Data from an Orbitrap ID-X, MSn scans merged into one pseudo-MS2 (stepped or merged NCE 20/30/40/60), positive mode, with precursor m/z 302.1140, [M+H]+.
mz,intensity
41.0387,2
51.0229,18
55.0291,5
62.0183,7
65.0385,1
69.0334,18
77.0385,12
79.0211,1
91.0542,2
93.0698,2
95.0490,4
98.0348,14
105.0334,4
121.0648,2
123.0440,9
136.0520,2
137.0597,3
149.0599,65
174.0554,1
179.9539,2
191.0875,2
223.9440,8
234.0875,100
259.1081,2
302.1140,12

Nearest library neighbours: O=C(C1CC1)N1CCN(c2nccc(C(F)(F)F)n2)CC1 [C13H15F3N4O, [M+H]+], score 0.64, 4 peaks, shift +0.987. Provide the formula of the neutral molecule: C15H15N3O4. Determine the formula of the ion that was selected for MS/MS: C15H16N3O4+. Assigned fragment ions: 234.0875 C11H12N3O3+; 149.0599 C9H9O2+; 69.0334 C4H5O+. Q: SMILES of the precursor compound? O=C(Nc1nnc(Cc2ccc3c(c2)OCCO3)o1)C1CC1.
